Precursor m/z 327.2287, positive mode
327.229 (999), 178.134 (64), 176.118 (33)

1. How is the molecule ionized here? [M+H]+
2. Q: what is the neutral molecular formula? C18H26N6
3. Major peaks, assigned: 178.134 C10H16N3+; 176.118 C10H14N3+
4. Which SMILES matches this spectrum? CCc1c(C)nc(C)nc1N1CCN(c2nc(C)cc(C)n2)CC1
5. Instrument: Orbitrap ID-X
6. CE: NCE 20%
